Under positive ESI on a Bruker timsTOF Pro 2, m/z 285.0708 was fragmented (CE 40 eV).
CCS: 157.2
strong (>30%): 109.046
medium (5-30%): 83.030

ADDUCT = [M+H]+
FORMULA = C12H13FN2O3S
PRECURSOR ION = C12H14FN2O3S+
SMILES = o1cc(C)c(CS(=O)(=O)NCc2cccc(F)c2)n1
